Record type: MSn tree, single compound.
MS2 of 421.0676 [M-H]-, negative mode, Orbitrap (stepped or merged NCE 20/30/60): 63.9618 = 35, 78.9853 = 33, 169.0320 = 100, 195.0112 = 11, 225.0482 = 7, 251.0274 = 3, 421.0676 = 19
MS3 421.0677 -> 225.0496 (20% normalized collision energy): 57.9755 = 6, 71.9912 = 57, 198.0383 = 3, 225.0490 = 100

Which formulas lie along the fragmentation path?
C22H17N2O3S2- -(C9H8O3S)-> C13H9N2S-
1. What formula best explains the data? C22H18N2O3S2
2. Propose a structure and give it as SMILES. Cc1ccc(S(=O)(=O)CC(=O)Nc2nc(-c3ccc4ccccc4c3)cs2)cc1
